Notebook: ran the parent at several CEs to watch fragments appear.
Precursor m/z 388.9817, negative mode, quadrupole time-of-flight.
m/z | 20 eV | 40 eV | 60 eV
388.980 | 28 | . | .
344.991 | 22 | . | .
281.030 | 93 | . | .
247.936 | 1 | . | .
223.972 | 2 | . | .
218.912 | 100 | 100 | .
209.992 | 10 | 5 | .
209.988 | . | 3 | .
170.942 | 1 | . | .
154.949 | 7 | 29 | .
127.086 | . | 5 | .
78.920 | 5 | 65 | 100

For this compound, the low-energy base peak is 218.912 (C6H4BrO2S-) and the high-energy base peak is 78.920 (Br-).
{"adduct": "[M-H]-", "formula": "C13H15BrN2O5S", "smiles": "CN(CC(=O)NC1CC1)S(=O)(=O)c1cc(Br)cc(C(=O)O)c1", "name": "3-bromo-5-{[(cyclopropylcarbamoyl)methyl](methyl)sulfamoyl}benzoic acid"}
